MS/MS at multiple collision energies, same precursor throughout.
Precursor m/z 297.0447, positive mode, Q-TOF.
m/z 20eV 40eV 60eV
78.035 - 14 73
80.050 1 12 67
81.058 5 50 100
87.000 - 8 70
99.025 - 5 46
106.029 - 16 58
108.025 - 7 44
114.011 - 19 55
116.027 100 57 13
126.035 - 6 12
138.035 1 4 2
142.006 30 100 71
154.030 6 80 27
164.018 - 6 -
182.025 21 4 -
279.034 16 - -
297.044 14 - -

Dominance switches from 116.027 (C5H7ClN+) to 81.058 (C5H7N+) across the collision energy range.
Q: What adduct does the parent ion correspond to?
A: [M+H]+
Q: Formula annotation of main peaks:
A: 279.034 C13H9ClFN2O2+, 182.025 C8H5FNO3+, 154.030 C7H5FNO2+, 142.006 C6H5ClNO+, 126.035 C6H5FNO+, 116.027 C5H7ClN+, 114.011 C5H5ClN+, 106.029 C6H4NO+
Q: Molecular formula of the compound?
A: C13H10ClFN2O3
Q: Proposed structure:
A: Cn1cc(Cl)cc1C(=O)Nc1cc(C(=O)O)ccc1F
